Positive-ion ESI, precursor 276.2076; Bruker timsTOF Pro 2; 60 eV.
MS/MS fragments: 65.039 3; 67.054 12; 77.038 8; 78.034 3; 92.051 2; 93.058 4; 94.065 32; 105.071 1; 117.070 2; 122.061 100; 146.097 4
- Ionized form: [M+H]+
- Which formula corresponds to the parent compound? C16H25N3O
- Translate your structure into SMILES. Cc1ccc(C(=O)N2CCC(NCC3CC3)CC2)n1C
